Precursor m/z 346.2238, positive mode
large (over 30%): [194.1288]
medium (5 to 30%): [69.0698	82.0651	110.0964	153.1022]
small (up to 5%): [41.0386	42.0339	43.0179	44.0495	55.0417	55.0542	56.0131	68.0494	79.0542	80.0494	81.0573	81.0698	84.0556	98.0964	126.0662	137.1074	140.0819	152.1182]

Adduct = [M+H]+
Formula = C18H27N5O2
Groups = tertiary amine, piperidine
Smiles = Cc1nc(CN2CCC(COc3ccc(C(C)(C)C)nn3)CC2)no1
Instrument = Orbitrap ID-X, MSn scans merged into one pseudo-MS2
Collision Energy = merged NCE 15/20/40/60
